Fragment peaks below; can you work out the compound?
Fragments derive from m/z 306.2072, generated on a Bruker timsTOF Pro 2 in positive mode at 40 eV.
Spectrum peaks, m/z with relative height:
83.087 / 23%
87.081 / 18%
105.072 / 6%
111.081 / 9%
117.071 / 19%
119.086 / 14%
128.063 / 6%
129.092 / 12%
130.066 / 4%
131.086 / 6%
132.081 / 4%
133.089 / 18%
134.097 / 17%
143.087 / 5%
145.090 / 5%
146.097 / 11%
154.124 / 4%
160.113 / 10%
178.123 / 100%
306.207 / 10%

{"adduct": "[M+H]+", "formula": "C18H27NO3", "groups": "carboxylic acid; tertiary amine; benzene ring; morpholine", "smiles": "c1(C2CN(CCC(C)(C)CC(=O)O)CCO2)ccccc1C", "name": "3,3-dimethyl-5-[2-(2-methylphenyl)morpholin-4-yl]pentanoic acid"}
